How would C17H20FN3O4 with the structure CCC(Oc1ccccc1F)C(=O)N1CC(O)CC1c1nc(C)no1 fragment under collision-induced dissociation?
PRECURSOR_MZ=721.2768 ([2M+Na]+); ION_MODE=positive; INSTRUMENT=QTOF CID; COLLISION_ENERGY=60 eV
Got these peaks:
> 30 %: 372.1334 [C17H20FN3NaO4+] | 5–30 %: 246.0863 / 261.1102 / 260.1014 / 244.1076 [C13H14N3O2+] | ≤ 5 %: 108.0427 [C4H7NNaO+]
Collision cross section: 253.5
